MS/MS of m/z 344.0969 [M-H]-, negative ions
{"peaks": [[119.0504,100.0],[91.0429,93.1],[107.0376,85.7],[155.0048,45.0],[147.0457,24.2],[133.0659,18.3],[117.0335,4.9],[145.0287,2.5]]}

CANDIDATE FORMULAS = C8H15ClF3N9O (+0.5 ppm), C18H19NO4S (+2.0 ppm), C14H18F2N3O3P (-3.5 ppm), C10H16ClN9O3 (-6.6 ppm), C14H12F5N5 (+8.4 ppm); 76 CHNOPSFCl formulas within 10 ppm
FORMULA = C18H19NO4S
GROUPS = amide; sulfone; benzene ring
NAME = N-[4-(ethanesulfonyl)phenyl]-3,4-dihydro-2H-1-benzopyran-3-carboxamide
SMILES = CCS(=O)(=O)c1ccc(NC(=O)C2COc3ccccc3C2)cc1
INSTRUMENT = Bruker timsTOF Pro 2
COLLISION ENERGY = 60 eV
CCS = 186.6
